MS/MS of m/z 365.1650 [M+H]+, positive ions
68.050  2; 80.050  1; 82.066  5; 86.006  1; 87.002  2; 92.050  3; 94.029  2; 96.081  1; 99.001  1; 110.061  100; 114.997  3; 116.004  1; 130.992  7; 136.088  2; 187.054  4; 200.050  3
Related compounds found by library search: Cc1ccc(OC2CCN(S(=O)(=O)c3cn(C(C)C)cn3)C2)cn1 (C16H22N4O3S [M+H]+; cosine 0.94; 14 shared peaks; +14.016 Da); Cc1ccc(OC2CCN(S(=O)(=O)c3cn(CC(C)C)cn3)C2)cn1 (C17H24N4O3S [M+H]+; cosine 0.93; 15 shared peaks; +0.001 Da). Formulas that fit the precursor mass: C17H24N4O3S (+2.2 ppm), C10H24F3N6O3P (-6.1 ppm), C17H29FO3S2 (+9.6 ppm); 76 CHNOPSFCl formulas within 10 ppm. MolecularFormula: C17H24N4O3S. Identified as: 2-methyl-3-[(1-{[1-(2-methylpropyl)-1H-imidazol-4-yl]sulfonyl}pyrrolidin-3-yl)oxy]pyridine. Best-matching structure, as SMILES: CC(C)Cn1cnc(S(=O)(=O)N2CCC(Oc3cccnc3C)C2)c1. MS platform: Bruker timsTOF Pro 2. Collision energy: 60 eV. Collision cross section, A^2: 186.2.
